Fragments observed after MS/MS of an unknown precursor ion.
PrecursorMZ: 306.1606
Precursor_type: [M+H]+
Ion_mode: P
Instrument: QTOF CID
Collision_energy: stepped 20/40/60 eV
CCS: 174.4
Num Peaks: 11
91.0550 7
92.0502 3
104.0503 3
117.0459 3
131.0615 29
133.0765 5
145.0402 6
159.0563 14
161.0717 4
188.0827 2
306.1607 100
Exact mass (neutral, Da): 305.1528. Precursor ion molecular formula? C19H20N3O+. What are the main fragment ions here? 161.0717 C9H9N2O+, 159.0563 C9H7N2O+, 145.0402 C8H5N2O+, 133.0765 C8H9N2+, 131.0615 C8H7N2+, 91.0550 C7H7+. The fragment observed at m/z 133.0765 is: C8H9N2+. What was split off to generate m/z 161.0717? C10H11N. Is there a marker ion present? 91.0550 = benzyl/tropylium. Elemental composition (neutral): C19H19N3O. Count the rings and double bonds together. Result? 12. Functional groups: amide, benzene ring, pyrrolidine, imidazole. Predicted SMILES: N1(C(=O)c2cccc3ncn(C)c23)CCC(c2ccccc2)C1.
